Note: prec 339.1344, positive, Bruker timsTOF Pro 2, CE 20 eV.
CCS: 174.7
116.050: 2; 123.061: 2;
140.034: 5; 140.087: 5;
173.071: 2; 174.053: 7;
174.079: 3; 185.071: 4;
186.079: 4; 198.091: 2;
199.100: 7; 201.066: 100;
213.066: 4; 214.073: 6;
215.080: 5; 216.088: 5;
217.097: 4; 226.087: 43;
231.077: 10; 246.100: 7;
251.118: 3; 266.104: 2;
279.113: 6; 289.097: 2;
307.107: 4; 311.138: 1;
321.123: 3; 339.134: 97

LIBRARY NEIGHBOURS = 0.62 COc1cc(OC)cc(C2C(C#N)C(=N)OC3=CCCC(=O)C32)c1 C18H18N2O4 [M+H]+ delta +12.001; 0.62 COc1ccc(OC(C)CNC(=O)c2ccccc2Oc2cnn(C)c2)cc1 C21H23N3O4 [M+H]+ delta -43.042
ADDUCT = [M+H]+
CANDIDATE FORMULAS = C13H23ClF4O3 (-0.2 ppm), C19H18N2O4 (+1.4 ppm), C14H19ClN6O2 (+3.9 ppm), C8H19F4N6O2P (+8.3 ppm); 71 CHNOPSFCl formulas within 10 ppm
FORMULA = C19H18N2O4
SMILES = COCc1cc(C(=O)N(C)c2ccccc2Oc2ccccc2)no1
